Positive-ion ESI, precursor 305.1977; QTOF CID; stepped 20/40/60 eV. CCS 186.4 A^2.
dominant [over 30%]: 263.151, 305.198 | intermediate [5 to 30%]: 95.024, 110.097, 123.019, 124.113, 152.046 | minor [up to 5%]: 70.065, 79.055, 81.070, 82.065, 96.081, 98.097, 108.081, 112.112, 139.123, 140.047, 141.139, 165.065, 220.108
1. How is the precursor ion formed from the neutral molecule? [M+H]+
2. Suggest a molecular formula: C16H24N4O2
3. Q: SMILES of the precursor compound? CC(C)Oc1cnc(C(=O)N2CCC3(CCN(C)C3)C2)cn1
